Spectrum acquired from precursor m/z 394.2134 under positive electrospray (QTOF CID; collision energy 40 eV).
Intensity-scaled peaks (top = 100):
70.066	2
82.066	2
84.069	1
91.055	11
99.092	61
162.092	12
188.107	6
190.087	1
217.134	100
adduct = [M+H]+
formula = C23H27N3O3
name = 1-(3,4-dihydro-2H-1,4-benzoxazin-4-yl)-3-[4-(2-phenylacetyl)piperazin-1-yl]propan-1-one
smiles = O=C(Cc1ccccc1)N1CCN(CCC(=O)N2CCOc3ccccc32)CC1
